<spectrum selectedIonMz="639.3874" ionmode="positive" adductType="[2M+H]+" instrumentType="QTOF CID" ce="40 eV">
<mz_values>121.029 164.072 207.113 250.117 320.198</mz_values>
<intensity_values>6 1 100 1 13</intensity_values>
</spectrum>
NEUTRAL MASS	319.1896
FORMULA	C17H25N3O3
PRECURSOR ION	C34H51N6O6+
SMILES	CC(C)C(C)NC(=O)N1CCN(C(=O)c2cccc(O)c2)CC1
